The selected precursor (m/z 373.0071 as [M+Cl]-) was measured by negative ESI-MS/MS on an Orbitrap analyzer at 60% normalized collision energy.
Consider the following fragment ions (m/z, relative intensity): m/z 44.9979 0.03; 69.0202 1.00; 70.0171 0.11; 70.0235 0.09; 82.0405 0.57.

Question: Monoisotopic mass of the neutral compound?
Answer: 338.0378
Question: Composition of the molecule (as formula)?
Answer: C13H15BrN4O2
Question: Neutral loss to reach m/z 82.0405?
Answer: C10H11BrClNO2
Question: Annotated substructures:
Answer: amide; methoxy; benzene ring; aryl bromide
Question: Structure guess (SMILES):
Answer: COc1cc(Br)cc(C(=O)NCCn2cnnc2C)c1
